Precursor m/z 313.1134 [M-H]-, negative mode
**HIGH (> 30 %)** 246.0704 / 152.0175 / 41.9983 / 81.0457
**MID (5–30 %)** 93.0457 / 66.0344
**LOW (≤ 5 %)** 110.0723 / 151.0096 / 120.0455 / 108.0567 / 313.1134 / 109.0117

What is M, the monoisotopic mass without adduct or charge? 314.1201
Top-ranked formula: C16H18N4OS
Which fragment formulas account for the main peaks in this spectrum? 246.0704 C12H12N3OS-; 152.0175 C7H6NOS-; 93.0457 C5H5N2-; 81.0457 C4H5N2-; 66.0344 C4H4N-; 41.9983 CNO-
DBE: 10
Canonical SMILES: O=C(CC(c1ccsc1)n1cccc1)NCCc1cnc[nH]1
Instrument: Orbitrap ID-X, MSn scans merged into one pseudo-MS2
Which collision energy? stepped or merged NCE 15/20/40/60
